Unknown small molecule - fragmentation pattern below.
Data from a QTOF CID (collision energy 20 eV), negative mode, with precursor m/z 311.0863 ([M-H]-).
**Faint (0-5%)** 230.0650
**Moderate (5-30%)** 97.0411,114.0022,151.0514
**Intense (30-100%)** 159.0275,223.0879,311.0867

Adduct [M-H]- -> M = 311.0863 + 1.0073 = 312.0936 Da
Candidates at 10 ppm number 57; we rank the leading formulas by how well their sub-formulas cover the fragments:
C9H18ClFN6OS +0.1 ppm, 100%
C8H18FN6O2PS +0.7 ppm, 100%
C17H16N2O2S +1.0 ppm, 100%
C10H13FN8OS +6.0 ppm, 100%
Equal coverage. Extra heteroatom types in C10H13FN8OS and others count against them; C17H16N2O2S stands (+1.0 ppm, RDBE 11).
MS2 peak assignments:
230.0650 C13H12NOS-, loss of C4H3NO
159.0275 C10H7S-, loss of C7H8N2O2
151.0514 C7H7N2O2-, loss of C10H8S
97.0411 C4H5N2O-, loss of C13H10OS
Solution: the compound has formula C17H16N2O2S and SMILES Cc1cc(NC(=O)C(C)Sc2ccc3ccccc3c2)on1.
